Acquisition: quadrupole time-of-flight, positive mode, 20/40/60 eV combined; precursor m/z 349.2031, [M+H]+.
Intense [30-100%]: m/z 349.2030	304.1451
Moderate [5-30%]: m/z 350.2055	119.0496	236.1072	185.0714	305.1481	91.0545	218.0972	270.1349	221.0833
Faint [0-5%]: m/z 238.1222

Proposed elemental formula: C21H24N4O
MS2 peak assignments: 304.1451 C19H18N3O+, 236.1072 C16H14NO+, 119.0496 C8H7O+
Which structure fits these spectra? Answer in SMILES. C(Cc1ccc(NC(=O)c2cccc(Cn3ccnc3)c2)cc1)N(C)C
